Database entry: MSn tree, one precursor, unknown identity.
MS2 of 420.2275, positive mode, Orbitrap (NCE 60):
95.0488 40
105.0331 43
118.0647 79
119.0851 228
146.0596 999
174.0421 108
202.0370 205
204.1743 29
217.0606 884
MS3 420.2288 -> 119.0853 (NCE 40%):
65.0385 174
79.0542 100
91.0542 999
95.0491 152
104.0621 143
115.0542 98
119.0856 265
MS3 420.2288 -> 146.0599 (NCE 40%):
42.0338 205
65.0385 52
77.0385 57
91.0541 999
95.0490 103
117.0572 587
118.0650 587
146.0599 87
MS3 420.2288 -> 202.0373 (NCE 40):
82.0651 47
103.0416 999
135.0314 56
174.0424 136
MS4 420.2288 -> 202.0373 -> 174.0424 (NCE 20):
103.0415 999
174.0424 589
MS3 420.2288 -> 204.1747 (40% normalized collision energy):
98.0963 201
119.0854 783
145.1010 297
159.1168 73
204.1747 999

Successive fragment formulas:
C25H30N3O3+ -(C16H19N3O3)-> C9H11+
C25H30N3O3+ -(C16H22N2O2)-> C9H8NO+
C25H30N3O3+ -(C15H24N)-> C10H6N2O3+ -(CO)-> C9H6N2O2+
C25H30N3O3+ -(C11H8N2O3)-> C14H22N+
1. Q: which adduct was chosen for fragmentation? [M+H]+
2. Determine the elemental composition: C25H29N3O3
3. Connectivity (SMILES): Cc1ccc(CC2CCN(C(=O)c3ccc(C4(C)NC(=O)NC4=O)cc3)CC2)cc1C
